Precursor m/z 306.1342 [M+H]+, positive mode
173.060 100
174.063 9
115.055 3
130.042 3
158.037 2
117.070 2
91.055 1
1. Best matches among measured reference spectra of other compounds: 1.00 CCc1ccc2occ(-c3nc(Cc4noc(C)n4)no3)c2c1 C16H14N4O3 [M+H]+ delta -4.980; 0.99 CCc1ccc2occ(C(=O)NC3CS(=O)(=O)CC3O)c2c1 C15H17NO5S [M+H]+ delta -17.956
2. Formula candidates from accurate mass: C16H19NO5 (+2.0 ppm), C7H18F3N7OS (+7.7 ppm), C8H22Cl2FN7 (-9.4 ppm); 30 CHNOPSFCl formulas within 10 ppm
3. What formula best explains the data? C16H19NO5
4. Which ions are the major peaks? 173.060 C11H9O2+, 130.042 C9H6O+, 115.055 C9H7+
5. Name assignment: methyl 2-[(5-ethyl-1-benzofuran-3-yl)formamido]-3-hydroxy-2-methylpropanoate
6. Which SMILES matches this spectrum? COC(=O)C(C)(CO)NC(=O)c1coc2ccc(CC)cc12
7. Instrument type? Bruker timsTOF Pro 2
8. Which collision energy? 40 eV
9. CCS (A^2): 169.0
